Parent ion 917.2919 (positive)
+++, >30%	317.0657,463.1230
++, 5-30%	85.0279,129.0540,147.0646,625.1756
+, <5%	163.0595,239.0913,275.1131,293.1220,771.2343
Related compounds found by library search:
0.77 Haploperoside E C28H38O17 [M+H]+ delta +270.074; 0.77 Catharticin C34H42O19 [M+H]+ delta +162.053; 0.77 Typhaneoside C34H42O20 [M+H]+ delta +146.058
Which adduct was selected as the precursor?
[M+H]+
Suggest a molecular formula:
C40H52O24
Which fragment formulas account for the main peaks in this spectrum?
463.1230 C22H23O11+; 129.0540 C6H9O3+; 85.0279 C4H5O2+
Predicted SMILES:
COc1c(OC2OC(C)C(O)C(O)C2O)cc2oc(-c3ccc(O)cc3)c(OC3OC(COC4OC(C)C(O)C(O)C4O)C(O)C(O)C3OC3OC(C)C(O)C(O)C3O)c(=O)c2c1O
MS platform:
Orbitrap ID-X
Collision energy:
NCE 15%
